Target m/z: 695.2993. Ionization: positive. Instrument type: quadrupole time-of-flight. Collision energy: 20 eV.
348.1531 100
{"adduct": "[2M+H]+", "formula": "C15H20F3N3O3", "fragments": "348.1531 C15H21F3N3O3+"}
